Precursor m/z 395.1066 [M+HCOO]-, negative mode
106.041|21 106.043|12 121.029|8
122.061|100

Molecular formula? C17H16F2N2O4
Structure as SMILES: c1ccc(CNC(=O)NCc2ccc3c(c2)OCO3)c(OC(F)F)c1
Instrument: Bruker timsTOF Pro 2
Which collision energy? 60 eV
CCS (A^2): 187.1
